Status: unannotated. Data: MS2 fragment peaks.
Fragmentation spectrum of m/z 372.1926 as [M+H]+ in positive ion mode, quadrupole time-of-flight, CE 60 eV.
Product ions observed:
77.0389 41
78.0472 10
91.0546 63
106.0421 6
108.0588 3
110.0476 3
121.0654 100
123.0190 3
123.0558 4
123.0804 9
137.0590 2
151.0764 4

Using [M+H]+, the arithmetic 372.1926 - 1.0073 gives 371.1853 Da for M.
Entry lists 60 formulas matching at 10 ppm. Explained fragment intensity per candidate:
C13H25N9O2S +0.4 ppm, 100%
C17H26FN3O5 -0.9 ppm, 100%
C20H25N3O4 +2.2 ppm, 100%
Parsimony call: C20H25N3O4 (+2.2 ppm, RDBE 10) beats C13H25N9O2S, which covers the fragments equally but needs more heteroatom kinds.
Key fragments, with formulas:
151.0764 C9H11O2+, loss of C11H15N3O2
123.0804 C8H11O+, loss of C12H15N3O3
123.0558 C6H7N2O+, loss of C14H19NO3
121.0654 C8H9O+, loss of C12H17N3O3
91.0546 C7H7+, loss of C13H19N3O4; benzyl/tropylium
78.0472 C6H6+, loss of C14H20N3O4
77.0389 C6H5+, loss of C14H21N3O4; phenyl
Explained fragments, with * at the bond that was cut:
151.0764 *Cc1cc(OC)ccc1OC
123.0558 *CCn1nc(*)ccc1=O
These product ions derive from c1(OC)ccc(OC)cc1CN(C(=O)c1ccc(=O)n(CCC)n1)C1CC1, molecular formula C20H25N3O4.
